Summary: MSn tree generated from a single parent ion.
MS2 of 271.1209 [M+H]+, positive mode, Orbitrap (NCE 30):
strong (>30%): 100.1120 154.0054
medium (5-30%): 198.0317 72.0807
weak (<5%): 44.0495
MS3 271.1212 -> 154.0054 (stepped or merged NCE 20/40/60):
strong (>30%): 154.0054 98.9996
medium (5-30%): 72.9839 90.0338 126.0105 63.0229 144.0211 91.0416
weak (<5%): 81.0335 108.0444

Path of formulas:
C13H20ClN2O2+ -(C6H15NO)-> C7H5ClNO+
formula	C13H19ClN2O2
smiles	CCN(CC)CCOC(=O)c1ccc(N)cc1Cl
name	Chloroprocaine
